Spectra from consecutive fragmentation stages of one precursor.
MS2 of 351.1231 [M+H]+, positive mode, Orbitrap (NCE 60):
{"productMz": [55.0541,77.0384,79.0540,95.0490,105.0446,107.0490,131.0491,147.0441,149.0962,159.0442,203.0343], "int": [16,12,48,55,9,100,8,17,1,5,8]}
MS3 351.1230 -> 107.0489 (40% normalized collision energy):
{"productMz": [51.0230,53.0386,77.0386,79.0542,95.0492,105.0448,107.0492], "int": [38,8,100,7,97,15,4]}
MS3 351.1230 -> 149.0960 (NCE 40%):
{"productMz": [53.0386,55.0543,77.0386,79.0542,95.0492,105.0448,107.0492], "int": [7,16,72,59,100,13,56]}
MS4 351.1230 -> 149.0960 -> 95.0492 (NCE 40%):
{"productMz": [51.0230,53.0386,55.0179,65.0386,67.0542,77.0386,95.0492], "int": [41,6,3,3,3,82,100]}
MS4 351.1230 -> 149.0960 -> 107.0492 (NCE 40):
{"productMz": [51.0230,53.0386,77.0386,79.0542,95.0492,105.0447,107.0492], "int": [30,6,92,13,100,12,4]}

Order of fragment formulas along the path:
C21H19O5+ -(C14H12O4)-> C7H7O+
C21H19O5+ -(C11H6O4)-> C10H13O+ -(C4H6)-> C6H7O+
C21H19O5+ -(C11H6O4)-> C10H13O+ -(C3H6)-> C7H7O+
Formula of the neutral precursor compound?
C21H18O5
SMILES:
O=c1ccc2c(OCCCCOc3ccccc3)c3ccoc3cc2o1
Compound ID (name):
5-(4-Phenoxybutoxy)psoralen
